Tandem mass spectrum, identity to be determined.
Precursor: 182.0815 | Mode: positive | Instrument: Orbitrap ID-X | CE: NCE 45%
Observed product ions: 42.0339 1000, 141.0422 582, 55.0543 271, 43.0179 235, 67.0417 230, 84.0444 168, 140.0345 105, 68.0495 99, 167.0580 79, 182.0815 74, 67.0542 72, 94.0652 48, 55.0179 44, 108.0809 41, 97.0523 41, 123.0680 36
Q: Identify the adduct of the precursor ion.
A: [M+H]+
Q: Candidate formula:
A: C9H11NO3
Q: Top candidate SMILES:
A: Cc1nc(CC2CC2)oc1C(=O)O
